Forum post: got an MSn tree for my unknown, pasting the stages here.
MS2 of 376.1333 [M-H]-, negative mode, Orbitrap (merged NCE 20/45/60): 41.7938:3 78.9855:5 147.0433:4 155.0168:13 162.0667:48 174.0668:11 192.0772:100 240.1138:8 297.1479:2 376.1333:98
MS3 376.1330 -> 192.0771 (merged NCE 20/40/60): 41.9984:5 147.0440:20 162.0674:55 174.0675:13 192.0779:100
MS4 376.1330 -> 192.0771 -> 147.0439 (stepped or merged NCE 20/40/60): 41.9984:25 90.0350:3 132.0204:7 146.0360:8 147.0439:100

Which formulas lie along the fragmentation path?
C18H22N3O4S- -(C9H12O2S)-> C9H10N3O2- -(C2H5O)-> C7H5N3O-
FORMULA: C18H23N3O4S
SMILES: c1(C(=O)Nc2cc(C3CCOCC3)[nH]n2)cc(S(C)(=O)=O)ccc1CC
